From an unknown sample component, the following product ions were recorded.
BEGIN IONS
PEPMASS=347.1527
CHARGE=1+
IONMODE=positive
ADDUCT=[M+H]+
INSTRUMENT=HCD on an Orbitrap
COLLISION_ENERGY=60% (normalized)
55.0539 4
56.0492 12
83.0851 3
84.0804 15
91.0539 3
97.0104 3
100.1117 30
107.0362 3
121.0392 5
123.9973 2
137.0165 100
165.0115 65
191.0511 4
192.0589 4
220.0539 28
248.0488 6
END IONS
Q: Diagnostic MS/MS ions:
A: 84.0804 = tetrahydropyridinium (piperidine type)
Q: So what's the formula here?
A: C17H22N4O2S
Q: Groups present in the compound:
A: phenol, tertiary amine, piperidine, furan, thiazole
Q: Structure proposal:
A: CCc1nc2sc(C(c3ccco3)N3CCCC(C)C3)c(O)n2n1
